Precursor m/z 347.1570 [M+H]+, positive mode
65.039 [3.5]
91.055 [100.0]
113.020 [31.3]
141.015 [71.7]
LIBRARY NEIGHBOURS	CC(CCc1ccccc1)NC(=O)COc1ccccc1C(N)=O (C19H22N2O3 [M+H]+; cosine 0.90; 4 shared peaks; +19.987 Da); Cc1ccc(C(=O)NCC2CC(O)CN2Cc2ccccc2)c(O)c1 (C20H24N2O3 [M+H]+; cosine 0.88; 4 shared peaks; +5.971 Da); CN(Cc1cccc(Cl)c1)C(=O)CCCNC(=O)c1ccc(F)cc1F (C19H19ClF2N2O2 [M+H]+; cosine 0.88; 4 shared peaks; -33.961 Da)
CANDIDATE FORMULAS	C11H22ClF3N6O (+0.4 ppm), C19H20F2N2O2 (+1.3 ppm), C11H27FN4O3S2 (-3.3 ppm), C11H25ClF2N6S (-6.0 ppm); 67 CHNOPSFCl formulas within 10 ppm
FORMULA	C19H20F2N2O2
PRECURSOR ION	C19H21F2N2O2+
FRAGMENTS	141.015 C7H3F2O+, 113.020 C6H3F2+
NAME	N-benzyl-4-[(2,4-difluorophenyl)formamido]-N-methylbutanamide
SMILES	CN(Cc1ccccc1)C(=O)CCCNC(=O)c1ccc(F)cc1F
INSTRUMENT	Bruker timsTOF Pro 2
COLLISION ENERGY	60 eV
CCS	182.1
